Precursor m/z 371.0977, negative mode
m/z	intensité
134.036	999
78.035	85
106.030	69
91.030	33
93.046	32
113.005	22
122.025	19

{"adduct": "[M-H]-", "neutral_mass": "372.1045", "formula": "C15H15F3N4O4", "fragments": "134.036 C6H4N3O-; 106.030 C6H4NO-; 78.035 C5H4N-", "smiles": "C(CC(=O)N1CC(C(=O)O)C(C(F)(F)F)C1)n1nc2ccccn2c1=O", "instrument": "Bruker timsTOF Pro 2", "collision_energy": "60 eV", "ccs": "174.5"}
